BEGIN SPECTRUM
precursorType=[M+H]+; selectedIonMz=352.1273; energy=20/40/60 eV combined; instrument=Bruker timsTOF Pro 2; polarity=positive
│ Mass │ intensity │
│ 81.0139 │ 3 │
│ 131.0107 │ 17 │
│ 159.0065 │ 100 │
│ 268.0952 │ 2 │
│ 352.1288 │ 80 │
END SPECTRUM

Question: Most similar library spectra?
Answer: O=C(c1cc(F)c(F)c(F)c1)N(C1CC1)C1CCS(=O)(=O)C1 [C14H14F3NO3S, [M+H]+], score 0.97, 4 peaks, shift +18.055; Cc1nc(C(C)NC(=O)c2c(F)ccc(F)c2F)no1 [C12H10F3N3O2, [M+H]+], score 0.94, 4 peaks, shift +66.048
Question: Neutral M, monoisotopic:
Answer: 351.1195
Question: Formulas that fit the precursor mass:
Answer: C10H16F3N9S (-0.4 ppm), C17H16F3N3O2 (+1.6 ppm), C12H17N9O2S (-7.3 ppm), C12H14F5N7 (-8.7 ppm); 80 CHNOPSFCl formulas within 10 ppm
Question: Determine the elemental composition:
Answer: C17H16F3N3O2
Question: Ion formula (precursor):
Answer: C17H17F3N3O2+
Question: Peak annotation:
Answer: 159.0065 C7H2F3O+, 131.0107 C6H2F3+
Question: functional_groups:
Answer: amide, benzene ring, pyrrolidine, aryl fluoride
Question: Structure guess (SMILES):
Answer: Cc1noc(C23CCCC2CN(C(=O)c2c(F)ccc(F)c2F)C3)n1
